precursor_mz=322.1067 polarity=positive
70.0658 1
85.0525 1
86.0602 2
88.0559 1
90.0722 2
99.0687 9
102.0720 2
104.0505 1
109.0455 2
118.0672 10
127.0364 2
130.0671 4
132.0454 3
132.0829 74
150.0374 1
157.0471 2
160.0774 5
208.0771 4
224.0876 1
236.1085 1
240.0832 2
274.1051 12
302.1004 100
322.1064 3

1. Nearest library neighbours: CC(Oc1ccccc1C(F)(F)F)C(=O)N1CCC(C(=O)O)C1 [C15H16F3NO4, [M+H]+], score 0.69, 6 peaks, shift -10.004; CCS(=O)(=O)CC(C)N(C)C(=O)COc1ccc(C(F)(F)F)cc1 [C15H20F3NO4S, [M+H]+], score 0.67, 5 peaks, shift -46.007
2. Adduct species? [M+H]+
3. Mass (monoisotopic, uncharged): 321.0988
4. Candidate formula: C14H15F4NO3
5. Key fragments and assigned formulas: 302.1004 C14H15F3NO3+, 274.1051 C13H15F3NO2+, 132.0829 C6H11FNO+, 118.0672 C5H9FNO+, 99.0687 C5H9NO+
6. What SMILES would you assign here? O=C(COc1ccccc1C(F)(F)F)N1CCOC(CF)C1
7. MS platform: Bruker timsTOF Pro 2
8. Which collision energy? stepped 20/40/60 eV
9. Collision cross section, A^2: 164.3
